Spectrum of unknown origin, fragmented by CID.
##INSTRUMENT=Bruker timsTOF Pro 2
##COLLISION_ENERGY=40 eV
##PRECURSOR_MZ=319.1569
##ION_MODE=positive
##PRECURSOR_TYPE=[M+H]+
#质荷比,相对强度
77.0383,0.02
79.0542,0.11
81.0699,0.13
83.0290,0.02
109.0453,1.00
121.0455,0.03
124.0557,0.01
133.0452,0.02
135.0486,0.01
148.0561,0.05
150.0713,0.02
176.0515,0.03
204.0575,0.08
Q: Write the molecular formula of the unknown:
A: C16H19FN4O2
Q: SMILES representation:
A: O=C(NC1(CCO)CCC1)c1cn(Cc2cccc(F)c2)nn1
